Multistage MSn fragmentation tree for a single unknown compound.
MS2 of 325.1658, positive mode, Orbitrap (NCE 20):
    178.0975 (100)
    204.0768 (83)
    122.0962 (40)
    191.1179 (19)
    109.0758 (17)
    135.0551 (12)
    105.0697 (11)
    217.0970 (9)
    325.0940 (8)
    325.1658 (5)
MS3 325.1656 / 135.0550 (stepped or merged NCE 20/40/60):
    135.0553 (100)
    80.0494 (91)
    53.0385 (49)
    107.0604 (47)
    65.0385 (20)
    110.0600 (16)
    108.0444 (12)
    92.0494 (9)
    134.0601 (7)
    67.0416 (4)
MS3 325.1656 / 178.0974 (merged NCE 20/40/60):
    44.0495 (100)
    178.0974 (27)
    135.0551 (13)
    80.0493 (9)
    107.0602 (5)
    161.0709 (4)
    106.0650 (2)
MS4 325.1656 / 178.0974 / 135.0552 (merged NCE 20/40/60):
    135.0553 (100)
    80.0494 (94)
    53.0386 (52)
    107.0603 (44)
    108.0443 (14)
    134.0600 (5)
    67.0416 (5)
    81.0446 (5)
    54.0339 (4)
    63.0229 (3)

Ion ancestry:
C18H21N4O2+, minus C11H14N2O gives C7H7N2O+
C18H21N4O2+, minus C9H9NO gives C9H12N3O+, minus C2H5N gives C7H7N2O+
Q: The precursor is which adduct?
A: [M+H]+
Q: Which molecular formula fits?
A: C18H20N4O2
Q: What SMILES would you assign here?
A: c1coc(-c2cnn(CCNC(=O)NCCc3ccccc3)c2)c1
